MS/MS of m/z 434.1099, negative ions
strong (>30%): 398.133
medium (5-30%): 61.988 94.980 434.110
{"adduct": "[M+Cl]-", "formula": "C18H20F3N3O4", "fragments": "398.133 C18H19F3N3O4-", "smiles": "COc1cc(NC(=O)Cn2nc(C(F)(F)F)c3c2CCC3)cc(OC)c1OC", "instrument": "Orbitrap ID-X", "collision_energy": "15% (normalized)"}
